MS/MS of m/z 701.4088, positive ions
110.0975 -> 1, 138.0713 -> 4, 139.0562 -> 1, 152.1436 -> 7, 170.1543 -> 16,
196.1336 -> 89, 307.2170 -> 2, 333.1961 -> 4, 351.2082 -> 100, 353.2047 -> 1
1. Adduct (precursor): [2M+H]+
2. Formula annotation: C19H27FN2O3
3. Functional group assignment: alcohol; urea; benzene ring; piperidine; aryl fluoride
4. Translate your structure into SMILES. O=C(NCc1ccc(CO)c(F)c1)N1CCC(C2CCCCO2)CC1
5. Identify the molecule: N-{[3-fluoro-4-(hydroxymethyl)phenyl]methyl}-4-(oxan-2-yl)piperidine-1-carboxamide
6. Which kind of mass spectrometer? Bruker timsTOF Pro 2
7. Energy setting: 40 eV
8. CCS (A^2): 265.4
